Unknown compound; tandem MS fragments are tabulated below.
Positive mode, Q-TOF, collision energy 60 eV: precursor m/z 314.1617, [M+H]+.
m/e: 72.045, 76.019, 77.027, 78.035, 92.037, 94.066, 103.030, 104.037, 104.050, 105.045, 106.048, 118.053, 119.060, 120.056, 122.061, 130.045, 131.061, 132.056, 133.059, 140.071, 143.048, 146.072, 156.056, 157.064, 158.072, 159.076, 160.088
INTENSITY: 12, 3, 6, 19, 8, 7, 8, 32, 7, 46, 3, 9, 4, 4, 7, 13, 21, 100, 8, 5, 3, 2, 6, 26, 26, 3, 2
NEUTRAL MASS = 313.1539
FRAGMENTS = 158.072 C9H8N3+, 132.056 C7H6N3+, 131.061 C8H7N2+, 118.053 C7H6N2+, 105.045 C6H5N2+, 104.037 C6H4N2+, 78.035 C5H4N+, 72.045 C3H6NO+
FORMULA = C16H19N5O2
GROUPS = amide, lactam, aniline nitrogen, nitrile, pyridine
SMILES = CN(C)C(=O)C1CC(=O)N(C2CN(c3ccncc3C#N)C2)C1
